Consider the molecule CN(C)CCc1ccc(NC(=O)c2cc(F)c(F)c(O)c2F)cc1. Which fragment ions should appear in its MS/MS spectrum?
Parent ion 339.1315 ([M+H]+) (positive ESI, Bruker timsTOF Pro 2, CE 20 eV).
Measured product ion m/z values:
120.081  27; 121.066  71; 175.001  45; 294.074  900; 339.132  999
Collision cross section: 183.8
